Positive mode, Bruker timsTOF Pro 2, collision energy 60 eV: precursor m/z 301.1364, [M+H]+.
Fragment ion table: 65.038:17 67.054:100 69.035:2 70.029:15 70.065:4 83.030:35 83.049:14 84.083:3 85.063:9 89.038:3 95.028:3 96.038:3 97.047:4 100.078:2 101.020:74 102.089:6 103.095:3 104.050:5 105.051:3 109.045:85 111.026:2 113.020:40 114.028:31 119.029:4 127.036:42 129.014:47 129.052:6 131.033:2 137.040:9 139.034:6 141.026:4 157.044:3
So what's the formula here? C14H18F2N2O3
Output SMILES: O=C(NCCOc1ccc(F)cc1F)NCC1CCOC1
